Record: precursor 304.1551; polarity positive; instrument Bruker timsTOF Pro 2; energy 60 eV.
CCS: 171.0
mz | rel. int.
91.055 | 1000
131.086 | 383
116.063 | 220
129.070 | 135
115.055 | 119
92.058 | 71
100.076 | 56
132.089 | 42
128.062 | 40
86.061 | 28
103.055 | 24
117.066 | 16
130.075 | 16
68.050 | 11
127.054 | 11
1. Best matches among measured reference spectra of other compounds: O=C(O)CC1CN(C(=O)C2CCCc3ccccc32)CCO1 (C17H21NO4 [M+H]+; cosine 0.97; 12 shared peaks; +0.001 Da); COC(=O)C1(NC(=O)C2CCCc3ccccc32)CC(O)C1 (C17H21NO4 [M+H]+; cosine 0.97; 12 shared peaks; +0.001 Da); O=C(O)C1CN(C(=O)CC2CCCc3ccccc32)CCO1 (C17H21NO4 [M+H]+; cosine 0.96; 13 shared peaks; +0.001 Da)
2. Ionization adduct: [M+H]+
3. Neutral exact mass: 303.1471
4. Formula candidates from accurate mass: C12H24F3NO2S (-0.5 ppm), C17H21NO4 (+2.5 ppm), C15H23F2NOS (+3.2 ppm), C11H22N5O3P (+5.9 ppm), C12H21F4NO3 (+6.8 ppm); 23 CHNOPSFCl formulas within 10 ppm
5. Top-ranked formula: C17H21NO4
6. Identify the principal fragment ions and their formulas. 131.086 C10H11+; 129.070 C10H9+; 116.063 C9H8+; 115.055 C9H7+; 91.055 C7H7+
7. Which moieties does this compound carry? carboxylic acid, amide, methoxy, benzene ring, pyrrolidine
8. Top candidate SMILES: C(=O)(C1CCc2ccccc2C1)N1CCC(OC)(C(=O)O)C1
